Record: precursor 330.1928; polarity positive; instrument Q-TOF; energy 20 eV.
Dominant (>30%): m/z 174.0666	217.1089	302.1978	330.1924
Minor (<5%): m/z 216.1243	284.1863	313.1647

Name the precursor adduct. [M+H]+. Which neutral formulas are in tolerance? C17H23N5O2 (+1.1 ppm), C12H23F4N5O (+5.0 ppm), C16H27NO6 (+5.1 ppm), C14H27N5O2S (-9.2 ppm), C12H21F2N9 (-9.9 ppm); 27 CHNOPSFCl formulas within 10 ppm. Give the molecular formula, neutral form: C17H23N5O2. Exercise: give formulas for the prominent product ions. 302.1978 C16H24N5O+; 217.1089 C11H13N4O+; 174.0666 C9H8N3O+. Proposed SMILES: CC(C)CC1C(=O)NCCN1C(=O)c1cc(-c2ccn(C)c2)[nH]n1.
